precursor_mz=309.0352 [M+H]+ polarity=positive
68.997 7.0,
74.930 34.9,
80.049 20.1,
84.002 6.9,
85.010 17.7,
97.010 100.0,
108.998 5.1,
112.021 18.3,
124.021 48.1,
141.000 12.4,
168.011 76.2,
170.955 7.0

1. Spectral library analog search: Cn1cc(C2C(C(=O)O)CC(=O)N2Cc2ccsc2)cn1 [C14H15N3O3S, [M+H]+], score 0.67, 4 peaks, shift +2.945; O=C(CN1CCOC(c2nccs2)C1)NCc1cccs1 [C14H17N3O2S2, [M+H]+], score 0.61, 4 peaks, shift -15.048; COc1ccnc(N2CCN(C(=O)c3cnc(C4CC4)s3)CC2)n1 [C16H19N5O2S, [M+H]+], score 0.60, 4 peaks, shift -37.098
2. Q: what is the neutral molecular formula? C13H12N2O3S2
3. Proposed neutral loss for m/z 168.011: C6H7NOS
4. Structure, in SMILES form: CC(=NNC(=O)Cc1cccs1)c1ccc(C(=O)O)s1
5. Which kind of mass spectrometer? Orbitrap ID-X
6. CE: NCE 60
